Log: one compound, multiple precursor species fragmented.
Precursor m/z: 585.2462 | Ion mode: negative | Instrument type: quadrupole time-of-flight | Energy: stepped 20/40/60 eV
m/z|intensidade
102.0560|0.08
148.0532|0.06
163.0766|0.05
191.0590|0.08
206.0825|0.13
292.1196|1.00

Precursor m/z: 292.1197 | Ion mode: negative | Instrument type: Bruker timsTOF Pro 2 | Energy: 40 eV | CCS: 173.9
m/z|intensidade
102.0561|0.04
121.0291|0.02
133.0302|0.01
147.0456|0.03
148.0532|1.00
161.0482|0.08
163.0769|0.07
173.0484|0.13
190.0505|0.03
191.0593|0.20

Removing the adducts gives 293.1267 from 585.2462 as [2M-H]-, 293.1270 from 292.1197 as [M-H]-.
- From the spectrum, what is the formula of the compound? C15H19NO5
- Major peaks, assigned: from the [M-H]- precursor, 191.0593 C10H9NO3-; 173.0484 C10H7NO2-; 163.0769 C10H11O2-; 161.0482 C9H7NO2-; 148.0532 C9H8O2-
- Structure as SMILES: COc1ccc2c(c1)CC(C(=O)NCC(C)C(=O)O)CO2
